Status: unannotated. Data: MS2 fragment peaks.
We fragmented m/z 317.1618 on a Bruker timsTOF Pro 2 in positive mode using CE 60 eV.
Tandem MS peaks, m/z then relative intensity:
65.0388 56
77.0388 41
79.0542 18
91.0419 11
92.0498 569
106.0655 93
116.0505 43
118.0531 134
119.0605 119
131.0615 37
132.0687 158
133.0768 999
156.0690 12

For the [M+H]+ case the neutral comes to 317.1618 - 1.0073 = 316.1545 Da.
35 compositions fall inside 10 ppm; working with C16H20N4O3 (+3.1 ppm; RDBE 9).
Explaining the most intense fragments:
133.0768 C8H9N2+, loss of C8H12N2O3
132.0687 C8H8N2+, loss of C8H13N2O3
119.0605 C7H7N2+, loss of C9H14N2O3
118.0531 C7H6N2+, loss of C9H15N2O3
116.0505 C8H6N+, loss of C8H15N3O3
106.0655 C7H8N+, loss of C9H13N3O3
92.0498 C6H6N+, loss of C10H15N3O3
Verdict: COCCc1noc(CN2CC(C)C(=O)Nc3ccccc32)n1 (formula C16H20N4O3).
